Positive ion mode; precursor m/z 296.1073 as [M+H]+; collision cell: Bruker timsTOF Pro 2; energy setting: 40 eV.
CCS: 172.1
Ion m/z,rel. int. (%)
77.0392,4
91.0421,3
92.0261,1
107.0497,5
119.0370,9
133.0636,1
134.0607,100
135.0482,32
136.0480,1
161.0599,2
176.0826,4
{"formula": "C13H17N3O3S", "precursor_ion": "C13H18N3O3S+", "diagnostic_ions": "77.0392 = phenyl", "groups": "sulfone, methoxy, benzene ring", "smiles": "COc1ccc(-c2nc(S(=O)(=O)CC(C)C)n[nH]2)cc1"}
